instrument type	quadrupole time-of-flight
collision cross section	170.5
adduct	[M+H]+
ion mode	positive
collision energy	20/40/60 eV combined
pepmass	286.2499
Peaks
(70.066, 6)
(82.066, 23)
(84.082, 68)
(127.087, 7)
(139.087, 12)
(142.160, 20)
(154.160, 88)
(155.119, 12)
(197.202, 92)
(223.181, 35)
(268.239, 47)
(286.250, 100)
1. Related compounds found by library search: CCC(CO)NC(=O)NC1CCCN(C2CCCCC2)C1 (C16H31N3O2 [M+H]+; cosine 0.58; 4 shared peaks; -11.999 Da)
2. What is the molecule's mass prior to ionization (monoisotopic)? 285.2416
3. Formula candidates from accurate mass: C15H31N3O2 (+3.5 ppm)
4. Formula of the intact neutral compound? C15H31N3O2
5. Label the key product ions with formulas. 197.202 C12H25N2+, 154.160 C10H20N+, 84.082 C5H10N+
6. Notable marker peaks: 84.082 = tetrahydropyridinium (piperidine type)
7. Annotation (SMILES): CCNC(=O)N1CCC(NCC(C)(O)C(C)CC)CC1
